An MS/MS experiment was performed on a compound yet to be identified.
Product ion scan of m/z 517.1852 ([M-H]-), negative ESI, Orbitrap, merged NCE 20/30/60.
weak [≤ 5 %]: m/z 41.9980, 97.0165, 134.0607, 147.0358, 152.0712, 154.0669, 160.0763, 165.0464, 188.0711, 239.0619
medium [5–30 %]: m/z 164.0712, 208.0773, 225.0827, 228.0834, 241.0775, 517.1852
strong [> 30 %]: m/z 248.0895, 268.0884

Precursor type [M-H]-; M(neutral) = 517.1852 + 1.0073 = 518.1925 Da.
Taking C26H26F4N4O3 from the 214 candidates at 5 ppm (-3.1 ppm error, RDBE 14).
Proposed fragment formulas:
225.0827 C14H10FN2-, loss of C12H15F3N2O3
164.0712 C9H10NO2-, loss of C17H15F4N3O
Portions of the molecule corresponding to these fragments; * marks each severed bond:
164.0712 *CC(C(*)=O)C(CC1CC1)C(N)=O
Answer: C26H26F4N4O3, NC(=O)C(CC1CC1)C(CCC(F)(F)F)C(=O)NC1N=C(c2ccccc2)c2cccc(F)c2NC1=O
Isomers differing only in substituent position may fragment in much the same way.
